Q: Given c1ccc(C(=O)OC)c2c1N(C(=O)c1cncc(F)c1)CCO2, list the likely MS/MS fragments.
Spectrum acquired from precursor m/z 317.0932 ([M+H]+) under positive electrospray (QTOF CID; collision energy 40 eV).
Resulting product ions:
285.067,8 <C15H10FN2O3+>
257.073,5 <C14H10FN2O2+>
133.053,4 <C8H7NO+>
126.035,2 <C6H5FNO+>
124.020,100 <C6H3FNO+>
96.025,67 <C5H3FN+>
76.019,3
Collision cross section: 176.2
